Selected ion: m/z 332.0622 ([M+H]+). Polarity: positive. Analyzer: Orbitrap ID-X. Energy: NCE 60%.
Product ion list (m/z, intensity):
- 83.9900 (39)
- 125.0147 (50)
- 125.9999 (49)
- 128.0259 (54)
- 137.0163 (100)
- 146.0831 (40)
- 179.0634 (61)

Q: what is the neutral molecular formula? C16H14ClN3OS. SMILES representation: c12sc(NC(=O)Nc3cccc(Cl)c3)c(C#N)c1CCCC2.
